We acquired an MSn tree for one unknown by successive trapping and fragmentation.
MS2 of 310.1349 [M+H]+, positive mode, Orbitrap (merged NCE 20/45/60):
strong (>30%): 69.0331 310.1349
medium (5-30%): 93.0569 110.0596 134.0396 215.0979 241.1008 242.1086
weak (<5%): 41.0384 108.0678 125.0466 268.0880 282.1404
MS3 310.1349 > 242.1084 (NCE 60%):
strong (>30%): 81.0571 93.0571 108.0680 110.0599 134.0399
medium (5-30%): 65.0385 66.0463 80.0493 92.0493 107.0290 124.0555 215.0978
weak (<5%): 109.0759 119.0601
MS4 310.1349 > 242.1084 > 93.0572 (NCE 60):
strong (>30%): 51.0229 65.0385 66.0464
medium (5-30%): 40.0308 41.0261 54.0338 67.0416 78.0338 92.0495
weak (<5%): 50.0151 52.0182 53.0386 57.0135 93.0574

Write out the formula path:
C18H17FN3O+ -(C4H4O)-> C14H13FN3+
{"formula": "C18H16FN3O", "class": "Azoles / Imidazoles", "smiles": "Cc1ccn2c(NC(=O)C3CC3)c(-c3ccc(F)cc3)nc2c1"}
